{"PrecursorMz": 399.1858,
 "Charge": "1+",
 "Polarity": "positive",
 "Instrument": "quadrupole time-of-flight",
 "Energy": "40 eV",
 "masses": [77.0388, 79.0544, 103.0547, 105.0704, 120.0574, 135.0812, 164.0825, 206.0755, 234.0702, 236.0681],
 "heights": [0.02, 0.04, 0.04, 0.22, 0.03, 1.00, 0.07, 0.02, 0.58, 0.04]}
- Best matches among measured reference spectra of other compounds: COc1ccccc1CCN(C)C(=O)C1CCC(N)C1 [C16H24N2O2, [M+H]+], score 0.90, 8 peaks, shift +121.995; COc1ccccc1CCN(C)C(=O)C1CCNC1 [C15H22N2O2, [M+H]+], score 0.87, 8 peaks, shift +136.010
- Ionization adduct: [M+H]+
- Formula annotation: C21H26N4O2S
- Major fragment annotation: 234.0702 C11H12N3OS+, 135.0812 C9H11O+, 105.0704 C8H9+, 103.0547 C8H7+, 79.0544 C6H7+
- Telltale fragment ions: 77.0388 = phenyl
- Please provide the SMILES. COc1ccccc1C(C)N(C)Cc1csc(-c2c(C)c(C)nn(C)c2=O)n1
